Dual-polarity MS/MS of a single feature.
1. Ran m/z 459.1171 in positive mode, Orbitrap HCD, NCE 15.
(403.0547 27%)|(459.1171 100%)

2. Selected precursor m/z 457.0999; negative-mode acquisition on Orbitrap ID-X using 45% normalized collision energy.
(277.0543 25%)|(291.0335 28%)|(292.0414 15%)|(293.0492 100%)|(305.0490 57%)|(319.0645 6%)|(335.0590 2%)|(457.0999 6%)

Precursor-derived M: 458.1098 from 459.1171 as [M+H]+; 458.1072 from 457.0999 as [M-H]-.
Give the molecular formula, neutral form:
C21H22N4O4S2
Determine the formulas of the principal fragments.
from the [M+H]+ precursor, 403.0547 C17H15N4O4S2+
Deduced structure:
CC(C)(C)S(=O)(=O)c1cc2c(Nc3ccc4scnc4c3)ncnc2cc1OCCO
Putative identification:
RIP2 kinase inhibitor 1
